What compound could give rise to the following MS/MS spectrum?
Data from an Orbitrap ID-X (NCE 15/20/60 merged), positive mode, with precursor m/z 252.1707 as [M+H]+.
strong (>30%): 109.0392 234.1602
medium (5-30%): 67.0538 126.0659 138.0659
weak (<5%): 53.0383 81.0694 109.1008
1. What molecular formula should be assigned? C13H21N3O2
2. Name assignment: N-[(1-hydroxycycloheptyl)methyl]-1-methyl-1H-pyrazole-4-carboxamide
3. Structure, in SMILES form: Cn1cc(C(=O)NCC2(O)CCCCCC2)cn1
